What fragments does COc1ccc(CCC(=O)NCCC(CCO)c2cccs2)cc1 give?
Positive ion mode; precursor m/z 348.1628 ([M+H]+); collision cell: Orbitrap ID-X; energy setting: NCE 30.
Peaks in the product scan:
mz: [84.0806, 85.0646, 121.0646, 123.0261, 151.0574, 163.0753, 168.0841, 169.0681, 186.0945, 256.0749, 348.1595]
y: [8, 6, 55, 6, 37, 6, 22, 20, 100, 6, 7]
